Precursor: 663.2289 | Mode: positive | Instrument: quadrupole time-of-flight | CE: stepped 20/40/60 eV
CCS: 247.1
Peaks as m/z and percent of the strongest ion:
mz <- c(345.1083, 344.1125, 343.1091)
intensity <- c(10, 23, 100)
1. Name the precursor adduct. [2M+Na]+
2. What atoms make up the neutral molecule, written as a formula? C16H20N2O3S
3. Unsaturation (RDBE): 8
